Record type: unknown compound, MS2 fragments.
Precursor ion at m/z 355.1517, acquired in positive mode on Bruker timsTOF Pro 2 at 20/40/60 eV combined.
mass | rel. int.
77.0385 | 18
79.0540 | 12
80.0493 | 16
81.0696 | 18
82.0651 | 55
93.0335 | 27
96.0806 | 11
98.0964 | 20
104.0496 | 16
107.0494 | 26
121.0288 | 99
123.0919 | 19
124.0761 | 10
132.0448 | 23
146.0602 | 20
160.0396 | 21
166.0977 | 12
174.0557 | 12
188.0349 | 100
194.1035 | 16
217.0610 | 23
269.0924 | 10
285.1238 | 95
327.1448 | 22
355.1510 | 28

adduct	[M+H]+
neutral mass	354.1440
fragments	285.1238 C16H17N2O3+, 217.0610 C11H9N2O3+, 188.0349 C10H6NO3+, 160.0396 C9H6NO2+, 132.0448 C8H6NO+, 107.0494 C7H7O+, 93.0335 C6H5O+, 82.0651 C5H8N+
formula	C17H18N6O3
smiles	C1CC(Cc2nnn[nH]2)CCN1C(=O)c1cc(-c2cccc(O)c2)on1
name	3-(3-{4-[(1H-1,2,3,4-tetrazol-5-yl)methyl]piperidine-1-carbonyl}-1,2-oxazol-5-yl)phenol
